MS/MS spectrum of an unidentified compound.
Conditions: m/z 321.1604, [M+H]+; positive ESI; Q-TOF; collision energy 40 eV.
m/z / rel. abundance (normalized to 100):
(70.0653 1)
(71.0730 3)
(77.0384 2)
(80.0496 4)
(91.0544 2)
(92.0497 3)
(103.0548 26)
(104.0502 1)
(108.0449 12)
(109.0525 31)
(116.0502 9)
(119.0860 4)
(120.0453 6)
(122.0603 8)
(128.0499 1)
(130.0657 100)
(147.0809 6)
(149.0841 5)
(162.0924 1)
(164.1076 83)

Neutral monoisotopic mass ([M+H]+): 321.1604 - 1.0073 = 320.1531 Da
With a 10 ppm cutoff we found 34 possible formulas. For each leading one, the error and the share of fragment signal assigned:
C17H21FN2O3 -1.6 ppm, 100%
C20H20N2O2 +2.0 ppm, 100%
C15H21ClN6 +4.7 ppm, 88%
C13H17FN8O +6.8 ppm, 100%
C17H24N2O2S -8.5 ppm, 100%
Equal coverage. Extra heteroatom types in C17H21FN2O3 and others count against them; C20H20N2O2 stands (+2.0 ppm, RDBE 12).
So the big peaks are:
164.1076 C10H14NO+, loss of C10H7NO
130.0657 C9H8N+, loss of C11H13NO2
122.0603 C7H8NO+, loss of C13H13NO
116.0502 C8H6N+, loss of C12H15NO2
109.0525 C6H7NO+, loss of C14H14NO
108.0449 C6H6NO+, loss of C14H15NO
103.0548 C8H7+, loss of C12H14N2O2
Identified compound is 4-[3-(2,2-dimethyl-3,4-dihydro-2H-1,4-benzoxazin-4-yl)-3-oxopropyl]benzonitrile; C20H20N2O2; CC1(C)CN(C(=O)CCc2ccc(C#N)cc2)c2ccccc2O1
